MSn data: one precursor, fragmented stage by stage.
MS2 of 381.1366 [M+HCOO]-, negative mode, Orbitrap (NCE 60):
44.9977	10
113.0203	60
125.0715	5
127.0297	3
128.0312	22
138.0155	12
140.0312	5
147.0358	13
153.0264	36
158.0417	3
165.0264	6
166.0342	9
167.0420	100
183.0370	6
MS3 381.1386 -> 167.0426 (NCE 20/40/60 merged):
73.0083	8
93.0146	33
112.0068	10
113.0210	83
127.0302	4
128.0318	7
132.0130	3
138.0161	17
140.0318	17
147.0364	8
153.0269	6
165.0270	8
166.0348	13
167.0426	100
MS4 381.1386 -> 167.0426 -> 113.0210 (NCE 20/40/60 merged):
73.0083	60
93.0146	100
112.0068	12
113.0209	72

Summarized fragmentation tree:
C17H19F2N4O4- -(C9H14N2O4)-> C8H5F2N2- -(C2H2N2)-> C6H3F2-
FORMULA: C16H18F2N4O2
SMILES: CC(=O)N1CCC(NC(=O)Cn2cnc3cc(F)c(F)cc32)CC1
